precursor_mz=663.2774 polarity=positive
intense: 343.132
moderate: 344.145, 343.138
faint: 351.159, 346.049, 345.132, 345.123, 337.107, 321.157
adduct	[2M+Na]+
neutral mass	320.1449
formula	C16H18F2N4O
instrument	Bruker timsTOF Pro 2
collision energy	20 eV
ccs	252.4
